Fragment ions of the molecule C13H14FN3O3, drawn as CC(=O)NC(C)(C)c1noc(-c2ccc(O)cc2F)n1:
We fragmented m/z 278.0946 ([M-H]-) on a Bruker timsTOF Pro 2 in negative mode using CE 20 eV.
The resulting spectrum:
104.0148	61
111.0258	25 <C6H4FO->
135.0127	47
136.0208	274
152.0154	701
178.0184	314 <C8H3FN2O2->
278.0949	1000 <C13H13FN3O3->
